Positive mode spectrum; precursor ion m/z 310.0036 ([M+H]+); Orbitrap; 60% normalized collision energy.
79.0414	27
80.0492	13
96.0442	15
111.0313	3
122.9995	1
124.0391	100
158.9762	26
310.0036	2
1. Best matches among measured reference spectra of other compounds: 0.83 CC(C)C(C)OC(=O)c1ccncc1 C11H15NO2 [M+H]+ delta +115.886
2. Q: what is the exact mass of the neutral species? 308.9959
3. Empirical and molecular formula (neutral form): C14H9Cl2NO3
4. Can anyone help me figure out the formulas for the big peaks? 158.9762 C7H5Cl2+; 124.0391 C6H6NO2+; 96.0442 C5H6NO+; 80.0492 C5H6N+; 79.0414 C5H5N+
5. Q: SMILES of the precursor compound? O=C(COC(=O)c1ccncc1)c1ccc(Cl)c(Cl)c1
